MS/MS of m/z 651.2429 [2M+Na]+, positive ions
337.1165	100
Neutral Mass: 314.1267
Formula: C17H18N2O4
Smiles: COc1ccc(-c2ocnc2C(=O)N2CC(O)C3(CC3)C2)cc1
Instrument: Bruker timsTOF Pro 2
Collision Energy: 60 eV
Ccs: 263.7
